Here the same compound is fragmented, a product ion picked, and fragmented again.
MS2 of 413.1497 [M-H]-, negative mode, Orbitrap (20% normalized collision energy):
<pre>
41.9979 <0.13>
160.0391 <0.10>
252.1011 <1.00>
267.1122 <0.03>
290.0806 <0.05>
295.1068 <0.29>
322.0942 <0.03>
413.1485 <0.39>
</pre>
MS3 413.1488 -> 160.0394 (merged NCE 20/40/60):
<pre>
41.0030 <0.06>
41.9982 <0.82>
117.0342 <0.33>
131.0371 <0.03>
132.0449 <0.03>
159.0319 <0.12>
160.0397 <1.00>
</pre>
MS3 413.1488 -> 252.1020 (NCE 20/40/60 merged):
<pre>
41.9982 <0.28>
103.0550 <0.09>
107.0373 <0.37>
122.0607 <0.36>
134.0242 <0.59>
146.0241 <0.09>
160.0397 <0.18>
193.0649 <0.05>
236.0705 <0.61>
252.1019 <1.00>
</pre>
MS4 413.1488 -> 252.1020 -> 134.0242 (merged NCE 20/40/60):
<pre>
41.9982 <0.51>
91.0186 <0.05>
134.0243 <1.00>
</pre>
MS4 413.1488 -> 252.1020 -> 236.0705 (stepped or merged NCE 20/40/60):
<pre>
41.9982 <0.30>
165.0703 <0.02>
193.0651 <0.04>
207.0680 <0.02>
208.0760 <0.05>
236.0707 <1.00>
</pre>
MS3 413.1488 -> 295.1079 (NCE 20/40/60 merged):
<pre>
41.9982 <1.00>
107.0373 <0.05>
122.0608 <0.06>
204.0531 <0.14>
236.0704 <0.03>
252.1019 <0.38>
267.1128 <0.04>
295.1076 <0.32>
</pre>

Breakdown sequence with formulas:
C25H21N2O4- -(C16H15NO2)-> C9H6NO2-
C25H21N2O4- -(C9H7NO2)-> C16H14NO2- -(C9H10)-> C7H4NO2-
C25H21N2O4- -(C9H7NO2)-> C16H14NO2- -(CH4)-> C15H10NO2-
C25H21N2O4- -(C8H6O)-> C17H15N2O3-
Anyone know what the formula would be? C25H22N2O4
Give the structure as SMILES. COc1cccc(NC(=O)C(Cc2ccccc2)NC(=O)c2cc3ccccc3o2)c1
Give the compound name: EiM08-08779
